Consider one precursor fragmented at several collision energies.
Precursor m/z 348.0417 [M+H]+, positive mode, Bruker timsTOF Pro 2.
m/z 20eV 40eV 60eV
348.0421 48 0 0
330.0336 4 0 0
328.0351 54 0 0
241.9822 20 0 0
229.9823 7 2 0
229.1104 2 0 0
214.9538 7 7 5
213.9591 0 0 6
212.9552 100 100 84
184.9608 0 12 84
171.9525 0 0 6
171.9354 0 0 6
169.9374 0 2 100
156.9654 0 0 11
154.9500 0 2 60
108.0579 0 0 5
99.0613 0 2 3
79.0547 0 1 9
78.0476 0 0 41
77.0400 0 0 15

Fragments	328.0351 C14H16BrFNO2+, 241.9822 C9H9BrNO2+, 212.9552 C8H6BrO2+
Formula	C14H16BrF2NO2
Smiles	COc1ccc(Br)c(C(=O)NCC2CCCC2(F)F)c1
Name	2-bromo-N-[(2,2-difluorocyclopentyl)methyl]-5-methoxybenzamide
